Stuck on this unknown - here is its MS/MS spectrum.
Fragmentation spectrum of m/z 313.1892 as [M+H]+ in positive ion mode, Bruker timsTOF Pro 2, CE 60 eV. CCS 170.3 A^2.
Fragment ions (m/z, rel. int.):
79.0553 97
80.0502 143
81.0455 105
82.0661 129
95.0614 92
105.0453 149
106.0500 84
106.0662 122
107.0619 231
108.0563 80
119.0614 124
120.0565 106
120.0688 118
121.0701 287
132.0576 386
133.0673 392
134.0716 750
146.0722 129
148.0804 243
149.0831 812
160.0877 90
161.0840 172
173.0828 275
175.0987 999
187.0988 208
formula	C15H20N8
smiles	Cc1cn2nc(NC3CCN(Cc4cnnn4C)C3)ccc2n1
